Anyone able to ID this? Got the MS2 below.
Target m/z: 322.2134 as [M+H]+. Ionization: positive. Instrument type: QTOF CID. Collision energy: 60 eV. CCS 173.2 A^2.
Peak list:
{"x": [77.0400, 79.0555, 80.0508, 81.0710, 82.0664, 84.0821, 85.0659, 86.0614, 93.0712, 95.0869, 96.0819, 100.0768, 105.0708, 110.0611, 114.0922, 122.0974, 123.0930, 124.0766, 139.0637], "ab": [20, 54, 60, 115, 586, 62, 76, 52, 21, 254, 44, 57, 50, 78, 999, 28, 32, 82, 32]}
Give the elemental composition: C17H27N3O3
Compound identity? 1-[2-(1-cyanocyclohexyl)acetyl]-2-(methoxymethyl)-N-methylpyrrolidine-2-carboxamide
Deduced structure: CNC(=O)C1(COC)CCCN1C(=O)CC1(C#N)CCCCC1
